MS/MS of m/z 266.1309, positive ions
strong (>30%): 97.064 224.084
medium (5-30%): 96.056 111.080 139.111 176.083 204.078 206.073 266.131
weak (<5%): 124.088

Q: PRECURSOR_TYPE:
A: [M+H]+
Q: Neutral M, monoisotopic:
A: 265.1227
Q: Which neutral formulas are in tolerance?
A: C10H17F2N3O3 (-0.7 ppm), C11H21FNO3P (-2.6 ppm), C13H16FN3O2 (+3.7 ppm), C8H17ClFN7 (+6.9 ppm); 11 CHNOPSFCl formulas within 10 ppm
Q: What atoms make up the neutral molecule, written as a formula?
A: C13H16FN3O2
Q: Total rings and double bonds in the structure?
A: 7
Q: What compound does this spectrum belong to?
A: 5-{[4-fluoro-2-(propan-2-yloxy)phenoxy]methyl}-1-methyl-1H-1,2,4-triazole
Q: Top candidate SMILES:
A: CC(C)Oc1cc(F)ccc1OCc1ncnn1C
Q: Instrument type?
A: Bruker timsTOF Pro 2
Q: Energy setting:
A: 20 eV
Q: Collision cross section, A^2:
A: 157.4
